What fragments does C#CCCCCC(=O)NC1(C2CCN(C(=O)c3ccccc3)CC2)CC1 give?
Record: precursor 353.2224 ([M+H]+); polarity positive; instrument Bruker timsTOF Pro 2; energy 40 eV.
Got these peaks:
105.0339 (100.0%) [C7H5O+]
77.0389 (15.4%) [C6H5+]
124.1126 (8.8%) [C8H14N+]
245.1658 (5.5%) [C15H21N2O+]
81.0701 (4.7%) [C6H9+]
79.0546 (4.2%) [C6H7+]
228.1385 (4.2%) [C15H18NO+]
